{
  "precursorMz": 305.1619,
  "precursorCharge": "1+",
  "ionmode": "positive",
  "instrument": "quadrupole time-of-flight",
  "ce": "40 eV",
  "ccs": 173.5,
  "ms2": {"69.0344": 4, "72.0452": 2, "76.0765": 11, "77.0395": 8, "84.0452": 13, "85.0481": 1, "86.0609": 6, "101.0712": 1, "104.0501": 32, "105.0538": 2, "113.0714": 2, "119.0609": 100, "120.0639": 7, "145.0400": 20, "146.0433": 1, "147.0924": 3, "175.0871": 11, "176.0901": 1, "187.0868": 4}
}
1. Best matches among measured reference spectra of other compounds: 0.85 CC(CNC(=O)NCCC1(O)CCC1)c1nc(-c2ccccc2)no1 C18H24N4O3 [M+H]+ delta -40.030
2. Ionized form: [M+H]+
3. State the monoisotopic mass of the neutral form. 304.1535
4. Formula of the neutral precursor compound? C15H20N4O3
5. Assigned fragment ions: 175.0871 C10H11N2O+, 145.0400 C8H5N2O+, 119.0609 C7H7N2+, 86.0609 C4H8NO+, 84.0452 C4H6NO+, 77.0395 C6H5+, 76.0765 C3H10NO+, 69.0344 C4H5O+
6. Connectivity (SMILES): N(CC(C)O)C(=O)NCC(C)c1nc(-c2ccccc2)no1
